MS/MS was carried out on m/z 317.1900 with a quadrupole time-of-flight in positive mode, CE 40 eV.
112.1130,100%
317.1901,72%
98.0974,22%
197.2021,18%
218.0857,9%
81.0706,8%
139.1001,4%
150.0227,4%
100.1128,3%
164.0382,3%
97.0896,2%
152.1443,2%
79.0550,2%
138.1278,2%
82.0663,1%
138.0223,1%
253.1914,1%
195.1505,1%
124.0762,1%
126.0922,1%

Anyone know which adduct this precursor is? [M+H]+
Q: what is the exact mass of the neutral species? 316.1821
Formula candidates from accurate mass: C15H25F5O (+0.5 ppm), C15H28N2O3S (+2.1 ppm), C10H23F3N6O2 (-2.3 ppm), C15H28F4S (-6.5 ppm), C17H29ClO3 (+7.0 ppm); 21 CHNOPSFCl formulas within 10 ppm
Q: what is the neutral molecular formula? C15H28N2O3S
MS2 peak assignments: 218.0857 C9H16NO3S+; 197.2021 C12H25N2+; 112.1130 C7H14N+; 98.0974 C6H12N+; 81.0706 C6H9+
Structure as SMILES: C1CC(CN2CCCCCC2)CN(C(=O)CS(C)(=O)=O)C1
